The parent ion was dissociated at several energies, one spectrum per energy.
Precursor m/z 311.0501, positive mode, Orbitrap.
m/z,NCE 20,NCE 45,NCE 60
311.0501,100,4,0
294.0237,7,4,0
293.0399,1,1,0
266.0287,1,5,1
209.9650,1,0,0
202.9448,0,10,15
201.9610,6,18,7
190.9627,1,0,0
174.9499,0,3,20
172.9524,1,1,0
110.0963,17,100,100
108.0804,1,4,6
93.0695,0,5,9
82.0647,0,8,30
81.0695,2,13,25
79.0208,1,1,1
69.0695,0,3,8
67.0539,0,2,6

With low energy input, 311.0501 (C12H16BrN4O+) is the prominent product ion; with high energy input, 110.0963 (C7H12N+) is.
Q: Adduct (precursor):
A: [M+H]+
Q: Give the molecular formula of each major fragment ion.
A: 201.9610 C5H5BrN3O+, 110.0963 C7H12N+, 82.0647 C5H8N+, 81.0695 C6H9+
Q: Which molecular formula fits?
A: C12H15BrN4O
Q: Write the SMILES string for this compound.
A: O=C(NC12CCCC1NCC2)c1ncc(Br)cn1
